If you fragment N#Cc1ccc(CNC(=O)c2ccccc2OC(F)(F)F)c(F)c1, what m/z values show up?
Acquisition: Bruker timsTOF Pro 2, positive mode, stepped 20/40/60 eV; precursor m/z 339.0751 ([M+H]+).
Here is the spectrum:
minor, <5% | 108.0275	189.0173 [C8H4F3O2+]
intermediate, 5-30% | 107.0297	319.0699 [C16H10F3N2O2+]	339.0764 [C16H11F4N2O2+]
dominant, >30% | 134.0408
CCS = 172.9
